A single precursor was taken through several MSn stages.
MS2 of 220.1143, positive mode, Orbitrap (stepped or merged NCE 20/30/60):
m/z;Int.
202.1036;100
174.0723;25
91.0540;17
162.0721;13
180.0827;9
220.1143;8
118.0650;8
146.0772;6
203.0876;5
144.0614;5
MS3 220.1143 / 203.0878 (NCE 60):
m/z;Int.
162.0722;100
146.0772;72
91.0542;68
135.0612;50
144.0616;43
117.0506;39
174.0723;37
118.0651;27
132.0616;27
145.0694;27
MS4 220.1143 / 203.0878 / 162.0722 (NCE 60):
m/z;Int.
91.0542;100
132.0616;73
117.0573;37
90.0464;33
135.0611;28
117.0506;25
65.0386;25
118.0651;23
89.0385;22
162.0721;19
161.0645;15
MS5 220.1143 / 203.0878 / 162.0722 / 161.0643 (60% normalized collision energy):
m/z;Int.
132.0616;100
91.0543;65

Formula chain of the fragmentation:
C11H15BNO3+, minus H3N gives C11H12BO3+
adduct	[M+H-H2O]+
formula	C11H16BNO4
smiles	NCC1OB(O)c2c(OCCCO)cccc21
name	Epetraborole
